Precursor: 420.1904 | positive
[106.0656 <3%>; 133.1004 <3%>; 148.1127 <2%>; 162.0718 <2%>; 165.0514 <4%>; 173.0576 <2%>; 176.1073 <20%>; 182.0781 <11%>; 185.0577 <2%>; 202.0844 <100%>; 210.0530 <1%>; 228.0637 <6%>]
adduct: [M+H]+
formula: C22H24F3N3O2
fragments: 202.0844 C10H11F3N+, 182.0781 C10H10F2N+, 176.1073 C11H14NO+
smiles: CC(C)C(=O)Nc1cccc(CNC(=O)N2CCc3cccc(C(F)(F)F)c3C2)c1
instrument: Bruker timsTOF Pro 2
collision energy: 40 eV
ccs: 193.0
